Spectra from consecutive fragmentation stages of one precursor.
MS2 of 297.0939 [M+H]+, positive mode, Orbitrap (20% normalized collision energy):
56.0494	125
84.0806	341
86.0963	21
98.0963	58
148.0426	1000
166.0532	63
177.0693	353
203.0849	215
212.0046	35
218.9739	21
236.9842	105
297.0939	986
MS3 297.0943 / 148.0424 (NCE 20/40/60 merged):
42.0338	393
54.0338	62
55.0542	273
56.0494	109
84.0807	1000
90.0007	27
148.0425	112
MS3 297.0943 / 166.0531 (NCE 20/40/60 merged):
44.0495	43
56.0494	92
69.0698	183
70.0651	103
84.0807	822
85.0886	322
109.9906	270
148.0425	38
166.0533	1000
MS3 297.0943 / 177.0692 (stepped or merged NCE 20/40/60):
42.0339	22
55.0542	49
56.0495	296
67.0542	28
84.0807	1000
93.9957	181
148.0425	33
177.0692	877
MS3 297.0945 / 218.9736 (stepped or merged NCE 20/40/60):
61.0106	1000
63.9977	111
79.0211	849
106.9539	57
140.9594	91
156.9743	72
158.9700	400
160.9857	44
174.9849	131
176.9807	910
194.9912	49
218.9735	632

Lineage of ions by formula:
C10H21N2O4S2+, minus C5H11NO2S gives C5H10NO2S+
C10H21N2O4S2+, minus C4H8O2S gives C6H13N2O2S+
Formula	C10H20N2O4S2
Smiles	CCS(=O)(=O)C1CN(S(=O)(=O)N2CCCCC2)C1
Name	1-{[3-(ethanesulfonyl)azetidin-1-yl]sulfonyl}piperidine
